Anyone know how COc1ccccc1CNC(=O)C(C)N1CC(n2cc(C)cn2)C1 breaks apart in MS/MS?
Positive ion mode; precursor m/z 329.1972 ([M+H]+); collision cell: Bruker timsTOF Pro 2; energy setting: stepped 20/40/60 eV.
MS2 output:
strong (>30%): 82.0652 [C5H8N+] 91.0544 [C7H7+] 121.0652 [C8H9O+] 164.1189 [C9H14N3+] 329.1978 [C18H25N4O2+]
medium (5-30%): 93.0701 [C7H9+] 139.0872 [C7H11N2O+] 182.1294 247.1446 [C14H19N2O2+]
weak (<5%): 65.0386 [C5H5+] 123.0919 [C7H11N2+] 208.1323
Ion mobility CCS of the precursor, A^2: 184.8
